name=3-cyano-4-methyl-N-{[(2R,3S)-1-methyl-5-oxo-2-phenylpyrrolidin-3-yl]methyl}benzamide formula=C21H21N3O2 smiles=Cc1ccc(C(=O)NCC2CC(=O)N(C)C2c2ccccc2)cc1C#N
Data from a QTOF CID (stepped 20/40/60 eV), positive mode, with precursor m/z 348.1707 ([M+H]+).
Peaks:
89.0384 19 C7H5+
91.0542 21 C7H7+
116.0496 42 C8H6N+
117.0699 8 C9H9+
128.0621 4 C10H8+
129.0700 12 C10H9+
131.0856 17 C10H11+
144.0449 85 C9H6NO+
145.0550 15
176.1076 100 C11H14NO+
188.1074 22 C12H14NO+
348.1713 32 C21H22N3O2+
CCS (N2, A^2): 192.8
